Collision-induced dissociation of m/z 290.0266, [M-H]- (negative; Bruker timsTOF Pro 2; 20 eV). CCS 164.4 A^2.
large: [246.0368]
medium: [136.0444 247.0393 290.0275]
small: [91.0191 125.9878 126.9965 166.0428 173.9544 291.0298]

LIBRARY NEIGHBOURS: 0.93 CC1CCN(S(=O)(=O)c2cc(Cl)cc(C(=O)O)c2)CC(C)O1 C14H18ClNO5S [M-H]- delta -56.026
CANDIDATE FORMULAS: C11H14ClNO4S (+2.3 ppm), C7H13ClF2N3O3P (-4.2 ppm), C9H5N7O5 (-4.6 ppm), C9H11ClFN5OS (-6.2 ppm); 55 CHNOPSFCl formulas within 10 ppm
FORMULA: C11H14ClNO4S
SMILES: CC(C)(C)NS(=O)(=O)c1cc(C(=O)O)ccc1Cl
